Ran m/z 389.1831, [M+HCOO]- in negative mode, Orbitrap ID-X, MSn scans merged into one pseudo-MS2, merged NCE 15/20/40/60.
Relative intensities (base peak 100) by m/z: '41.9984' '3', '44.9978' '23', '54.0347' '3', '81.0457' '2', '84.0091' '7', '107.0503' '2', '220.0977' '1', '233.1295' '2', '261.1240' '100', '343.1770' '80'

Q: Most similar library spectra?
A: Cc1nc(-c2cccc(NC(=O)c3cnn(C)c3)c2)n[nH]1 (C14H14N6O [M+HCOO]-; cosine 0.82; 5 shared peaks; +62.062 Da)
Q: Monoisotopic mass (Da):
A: 344.1848
Q: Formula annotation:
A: C18H24N4O3
Q: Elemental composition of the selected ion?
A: C19H25N4O5-
Q: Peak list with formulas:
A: 343.1770 C18H23N4O3-; 261.1240 C14H17N2O3-; 84.0091 C3H2NO2-; 54.0347 C3H4N-
Q: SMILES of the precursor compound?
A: Cc1cc(C(=O)NCC(O)c2ccnn2C)ccc1N1CCOCC1
